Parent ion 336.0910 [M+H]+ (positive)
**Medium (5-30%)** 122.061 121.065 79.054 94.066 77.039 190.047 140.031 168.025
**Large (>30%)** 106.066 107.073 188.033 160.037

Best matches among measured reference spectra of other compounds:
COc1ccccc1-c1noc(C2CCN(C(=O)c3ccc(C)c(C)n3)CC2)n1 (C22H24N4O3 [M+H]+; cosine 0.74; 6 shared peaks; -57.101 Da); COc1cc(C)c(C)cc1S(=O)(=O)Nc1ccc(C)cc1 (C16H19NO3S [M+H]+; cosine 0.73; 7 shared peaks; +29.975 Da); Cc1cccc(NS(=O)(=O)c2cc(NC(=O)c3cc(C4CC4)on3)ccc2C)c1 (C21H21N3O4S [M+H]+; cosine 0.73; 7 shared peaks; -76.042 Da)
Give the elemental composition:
C16H17NO5S
Interpreted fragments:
121.065 C8H9O+, 107.073 C7H9N+, 106.066 C7H8N+, 94.066 C6H8N+, 79.054 C6H7+
Fingerprint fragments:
121.065 = methoxybenzyl, 77.039 = phenyl
Number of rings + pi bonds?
9
Inferred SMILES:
COc1ccc(CC(=O)O)cc1S(=O)(=O)Nc1ccc(C)cc1
Instrument:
Bruker timsTOF Pro 2
Energy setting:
40 eV
Collision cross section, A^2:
170.9
